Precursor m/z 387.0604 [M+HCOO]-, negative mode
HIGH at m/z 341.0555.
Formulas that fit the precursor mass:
C13H7FN8O3 (-0.9 ppm), C15H10F4N2O3 (-1.6 ppm), C10H16F2N4O3S2 (-2.9 ppm), C16H14N4OS2 (+3.8 ppm), C15H16ClFN2O2S (+4.9 ppm); 64 CHNOPSFCl formulas within 5 ppm
Formula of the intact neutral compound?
C15H10F4N2O3
Formula, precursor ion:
C16H11F4N2O5-
Rings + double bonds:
10
Enter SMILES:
C(N)(=O)c1cc(NC(=O)c2ccccc2OC(F)(F)F)ccc1F
Which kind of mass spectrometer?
Orbitrap ID-X
Energy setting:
15% (normalized)
